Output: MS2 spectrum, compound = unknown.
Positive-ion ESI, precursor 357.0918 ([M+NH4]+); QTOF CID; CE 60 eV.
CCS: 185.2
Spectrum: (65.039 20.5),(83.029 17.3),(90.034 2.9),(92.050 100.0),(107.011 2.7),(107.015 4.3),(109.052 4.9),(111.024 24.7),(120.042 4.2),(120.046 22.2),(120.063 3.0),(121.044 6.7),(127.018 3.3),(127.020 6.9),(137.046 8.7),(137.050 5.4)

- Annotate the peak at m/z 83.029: C5H4F+
- To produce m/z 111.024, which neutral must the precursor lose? C9H14N2O4S
- What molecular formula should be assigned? C15H14FNO5S
- How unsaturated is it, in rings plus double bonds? 9
- What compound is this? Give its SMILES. c1c(S(=O)(=O)Nc2cccc(C(=O)O)c2)ccc(F)c1OCC
- Identity: 3-(3-ethoxy-4-fluorobenzenesulfonamido)benzoic acid
